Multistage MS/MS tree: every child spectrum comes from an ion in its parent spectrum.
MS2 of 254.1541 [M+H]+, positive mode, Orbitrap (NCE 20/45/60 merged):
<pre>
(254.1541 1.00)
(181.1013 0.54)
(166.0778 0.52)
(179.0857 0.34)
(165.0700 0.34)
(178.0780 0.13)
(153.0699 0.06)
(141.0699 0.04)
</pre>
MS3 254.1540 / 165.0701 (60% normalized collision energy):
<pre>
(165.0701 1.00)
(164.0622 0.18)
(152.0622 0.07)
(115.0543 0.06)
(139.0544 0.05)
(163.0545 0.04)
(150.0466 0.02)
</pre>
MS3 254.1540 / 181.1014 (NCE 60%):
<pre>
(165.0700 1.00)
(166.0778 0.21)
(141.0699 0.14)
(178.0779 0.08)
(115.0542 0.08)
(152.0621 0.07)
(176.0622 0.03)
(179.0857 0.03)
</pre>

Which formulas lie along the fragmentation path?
C17H20NO+, minus C4H11NO gives C13H9+
C17H20NO+, minus C3H7NO gives C14H13+
1. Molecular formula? C17H19NO
2. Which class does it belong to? Amines
3. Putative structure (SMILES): CN1CCOC(c2ccccc2)c2ccccc2C1
4. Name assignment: Nefopam
